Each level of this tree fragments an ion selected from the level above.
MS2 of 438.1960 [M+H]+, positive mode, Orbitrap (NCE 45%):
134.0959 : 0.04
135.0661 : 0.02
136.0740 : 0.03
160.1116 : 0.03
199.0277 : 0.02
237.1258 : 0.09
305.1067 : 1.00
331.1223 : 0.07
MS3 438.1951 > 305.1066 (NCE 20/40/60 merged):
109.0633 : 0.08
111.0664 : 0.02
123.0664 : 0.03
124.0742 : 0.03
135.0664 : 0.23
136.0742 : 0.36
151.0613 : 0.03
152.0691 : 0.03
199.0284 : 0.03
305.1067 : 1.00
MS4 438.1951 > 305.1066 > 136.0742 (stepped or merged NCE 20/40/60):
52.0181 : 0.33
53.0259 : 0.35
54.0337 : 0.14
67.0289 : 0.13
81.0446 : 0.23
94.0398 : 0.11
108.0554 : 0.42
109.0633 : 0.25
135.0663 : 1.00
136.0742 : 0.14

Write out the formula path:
C23H28N5O2S+ -(C9H11N)-> C14H17N4O2S+ -(C8H9O2S)-> C6H8N4+
{"formula": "C23H27N5O2S", "smiles": "Cc1cccc(N2CCN(c3ncc(S(=O)(=O)c4ccc(C)c(C)c4)c(N)n3)CC2)c1"}
